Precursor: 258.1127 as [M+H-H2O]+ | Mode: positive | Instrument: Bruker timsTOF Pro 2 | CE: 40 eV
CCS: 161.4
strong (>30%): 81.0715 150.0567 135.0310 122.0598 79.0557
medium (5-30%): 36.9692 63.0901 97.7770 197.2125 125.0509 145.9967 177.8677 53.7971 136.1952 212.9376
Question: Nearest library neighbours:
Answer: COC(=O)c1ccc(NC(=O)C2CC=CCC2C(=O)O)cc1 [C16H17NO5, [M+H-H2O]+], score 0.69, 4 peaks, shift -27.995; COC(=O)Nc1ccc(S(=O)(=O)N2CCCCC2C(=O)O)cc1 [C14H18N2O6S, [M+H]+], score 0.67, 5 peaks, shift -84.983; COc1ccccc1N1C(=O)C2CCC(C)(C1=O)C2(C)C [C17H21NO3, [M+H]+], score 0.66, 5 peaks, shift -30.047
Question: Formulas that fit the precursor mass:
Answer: C15H17NO4 (+0.8 ppm), C10H18ClN5O2 (+3.9 ppm), C16H13N5 (-4.0 ppm), C8H14FN7O3 (+6.4 ppm), C13H22FNS2 (-6.5 ppm); 18 CHNOPSFCl formulas within 10 ppm
Question: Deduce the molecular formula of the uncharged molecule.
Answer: C15H17NO4
Question: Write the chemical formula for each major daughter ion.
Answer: 135.0310 C7H5NO2+; 122.0598 C7H8NO+; 81.0715 C6H9+
Question: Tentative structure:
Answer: COc1cc(NC(=O)C2CC=CCC2)ccc1C(=O)O
Question: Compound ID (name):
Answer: 4-(cyclohex-3-ene-1-amido)-2-methoxybenzoic acid
